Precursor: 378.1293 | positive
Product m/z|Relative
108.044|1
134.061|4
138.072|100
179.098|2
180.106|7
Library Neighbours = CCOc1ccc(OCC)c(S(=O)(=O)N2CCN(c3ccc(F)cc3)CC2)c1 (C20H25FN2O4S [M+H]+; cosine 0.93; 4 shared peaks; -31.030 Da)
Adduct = [M+H]+
Candidate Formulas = C18H20FN3O3S (+2.9 ppm), C15H24ClF4NOS (+4.5 ppm), C11H20F4N5O3P (-5.2 ppm), C12H21Cl2N9O (-6.9 ppm); 114 CHNOPSFCl formulas within 10 ppm
Formula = C18H20FN3O3S
Rdbe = 10
Smiles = CC(=O)Nc1ccc(S(=O)(=O)N2CCN(c3ccccc3F)CC2)cc1
Instrument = Bruker timsTOF Pro 2
Collision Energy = 40 eV
Ccs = 188.1
